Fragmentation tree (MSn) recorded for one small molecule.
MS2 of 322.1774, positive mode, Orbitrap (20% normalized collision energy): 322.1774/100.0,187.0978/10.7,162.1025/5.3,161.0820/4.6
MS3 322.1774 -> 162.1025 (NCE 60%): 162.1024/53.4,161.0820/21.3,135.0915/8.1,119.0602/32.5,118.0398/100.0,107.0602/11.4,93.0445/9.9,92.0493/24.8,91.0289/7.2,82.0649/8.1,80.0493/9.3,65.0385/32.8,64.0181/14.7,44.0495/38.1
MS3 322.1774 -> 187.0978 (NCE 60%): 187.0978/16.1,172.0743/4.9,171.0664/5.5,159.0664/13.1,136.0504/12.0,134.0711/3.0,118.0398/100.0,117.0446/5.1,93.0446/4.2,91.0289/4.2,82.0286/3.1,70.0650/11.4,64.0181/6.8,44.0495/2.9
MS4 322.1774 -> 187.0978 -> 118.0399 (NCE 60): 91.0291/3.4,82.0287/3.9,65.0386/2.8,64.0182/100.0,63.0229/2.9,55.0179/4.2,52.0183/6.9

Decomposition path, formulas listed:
C17H20N7+ -(C8H8N4)-> C9H12N3+
C17H20N7+ -(C7H9N3)-> C10H11N4+ -(C4H7N)-> C6H4N3+
adduct	[M+H]+
formula	C17H19N7
smiles	c1nc2c(c(N3CCN(c4ncnc5[nH]ccc45)CC3)n1)CCC2
